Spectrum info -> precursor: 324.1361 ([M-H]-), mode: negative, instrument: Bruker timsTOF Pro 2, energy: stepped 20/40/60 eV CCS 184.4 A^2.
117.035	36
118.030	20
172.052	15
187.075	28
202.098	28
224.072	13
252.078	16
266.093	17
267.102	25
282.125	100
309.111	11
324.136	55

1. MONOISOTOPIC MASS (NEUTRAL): 325.1426
2. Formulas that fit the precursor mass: C15H20FN3O4 (-1.3 ppm), C18H19N3O3 (+2.3 ppm), C15H26ClF2NS (-2.7 ppm), C15H23ClF3NO (+4.2 ppm), C15H20F5NO (-9.6 ppm); 38 CHNOPSFCl formulas within 10 ppm
3. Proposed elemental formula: C18H19N3O3
4. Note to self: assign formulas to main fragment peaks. 282.125 C16H16N3O2-, 266.093 C15H12N3O2-, 202.098 C11H12N3O-, 172.052 C9H6N3O-, 118.030 C7H4NO-
5. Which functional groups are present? amide; methoxy; benzene ring; furan; pyrazole
6. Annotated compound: N-[5-(4-methoxyphenyl)-1H-pyrazol-3-yl]-N,2,5-trimethylfuran-3-carboxamide
7. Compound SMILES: COc1ccc(-c2cc(N(C)C(=O)c3cc(C)oc3C)n[nH]2)cc1
